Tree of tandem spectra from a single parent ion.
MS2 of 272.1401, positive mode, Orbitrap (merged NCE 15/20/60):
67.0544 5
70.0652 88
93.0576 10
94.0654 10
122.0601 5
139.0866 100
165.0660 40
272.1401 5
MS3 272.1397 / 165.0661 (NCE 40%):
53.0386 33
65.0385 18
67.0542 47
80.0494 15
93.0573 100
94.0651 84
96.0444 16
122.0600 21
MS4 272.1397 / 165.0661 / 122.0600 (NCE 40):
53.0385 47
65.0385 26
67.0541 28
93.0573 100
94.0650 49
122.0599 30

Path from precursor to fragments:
C15H18N3O2+, minus C7H9N gives C8H9N2O2+, minus CHNO gives C7H8NO+
Precursor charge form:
[M+H]+
From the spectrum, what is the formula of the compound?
C15H17N3O2
Output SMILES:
Cc1ccc(NC(=O)N2CCCC2c2ccon2)cc1
